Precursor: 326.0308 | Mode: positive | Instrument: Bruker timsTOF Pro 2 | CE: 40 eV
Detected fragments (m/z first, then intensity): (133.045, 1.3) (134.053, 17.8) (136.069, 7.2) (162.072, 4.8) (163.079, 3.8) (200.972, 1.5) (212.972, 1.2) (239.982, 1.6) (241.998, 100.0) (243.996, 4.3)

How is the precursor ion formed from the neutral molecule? [M+H]+
What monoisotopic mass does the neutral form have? 325.0226
Deduce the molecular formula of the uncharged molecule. C13H13BrFN3O
Which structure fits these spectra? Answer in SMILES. Cc1nnc(CN2CCc3c(Br)ccc(F)c3C2)o1
Identity: 5-bromo-8-fluoro-2-[(5-methyl-1,3,4-oxadiazol-2-yl)methyl]-1,2,3,4-tetrahydroisoquinoline
